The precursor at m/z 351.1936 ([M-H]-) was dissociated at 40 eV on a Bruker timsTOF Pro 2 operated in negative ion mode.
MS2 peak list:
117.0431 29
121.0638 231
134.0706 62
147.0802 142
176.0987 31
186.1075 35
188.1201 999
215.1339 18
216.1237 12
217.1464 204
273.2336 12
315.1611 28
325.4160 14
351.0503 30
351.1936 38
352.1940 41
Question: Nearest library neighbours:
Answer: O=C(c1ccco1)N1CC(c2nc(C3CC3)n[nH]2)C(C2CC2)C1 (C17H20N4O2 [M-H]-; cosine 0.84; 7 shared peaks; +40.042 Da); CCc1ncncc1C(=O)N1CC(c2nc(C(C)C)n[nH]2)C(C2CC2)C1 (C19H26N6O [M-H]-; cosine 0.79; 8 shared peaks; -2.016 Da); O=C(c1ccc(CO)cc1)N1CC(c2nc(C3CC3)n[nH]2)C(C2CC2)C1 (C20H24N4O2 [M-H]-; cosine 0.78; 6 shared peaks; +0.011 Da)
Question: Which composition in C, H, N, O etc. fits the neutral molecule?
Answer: C19H24N6O
Question: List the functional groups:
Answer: amide, pyrrolidine, pyrimidine
Question: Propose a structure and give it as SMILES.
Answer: C1(c2n[nH]c(C3CN(C(=O)c4cncnc4CC)CC3C3CC3)n2)CC1
